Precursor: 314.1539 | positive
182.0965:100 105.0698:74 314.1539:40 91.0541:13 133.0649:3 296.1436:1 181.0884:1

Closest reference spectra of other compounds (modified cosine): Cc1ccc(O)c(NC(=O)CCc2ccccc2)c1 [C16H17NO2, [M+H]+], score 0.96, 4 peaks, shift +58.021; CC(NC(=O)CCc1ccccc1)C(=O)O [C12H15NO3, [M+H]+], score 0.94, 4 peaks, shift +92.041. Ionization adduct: [M+H]+. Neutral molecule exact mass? 313.1467. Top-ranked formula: C22H19NO. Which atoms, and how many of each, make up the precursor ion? C22H20NO+. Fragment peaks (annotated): 182.0965 C13H12N+, 105.0698 C8H9+, 91.0541 C7H7+. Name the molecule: N-(9H-fluoren-2-yl)-3-phenylpropanamide. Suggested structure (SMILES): O=C(CCc1ccccc1)Nc1ccc2c(c1)Cc1ccccc1-2. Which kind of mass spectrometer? Orbitrap ID-X. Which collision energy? NCE 30%.
